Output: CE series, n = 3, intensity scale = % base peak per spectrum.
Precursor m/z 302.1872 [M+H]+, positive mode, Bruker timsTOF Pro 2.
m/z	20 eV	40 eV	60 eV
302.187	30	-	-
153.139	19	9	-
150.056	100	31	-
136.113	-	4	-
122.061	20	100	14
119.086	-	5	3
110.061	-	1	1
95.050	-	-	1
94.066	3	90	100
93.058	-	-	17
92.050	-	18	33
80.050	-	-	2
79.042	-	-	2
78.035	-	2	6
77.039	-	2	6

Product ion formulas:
153.139 C9H17N2+, 122.061 C7H8NO+, 94.066 C6H8N+, 93.058 C6H7N+, 92.050 C6H6N+
From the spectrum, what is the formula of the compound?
C17H23N3O2
Propose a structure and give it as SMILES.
Cc1ccn(Cc2nc(C3CC(C)CC(C)C3)no2)c(=O)c1
Exam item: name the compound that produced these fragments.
1-{[3-(3,5-dimethylcyclohexyl)-1,2,4-oxadiazol-5-yl]methyl}-4-methyl-1,2-dihydropyridin-2-one
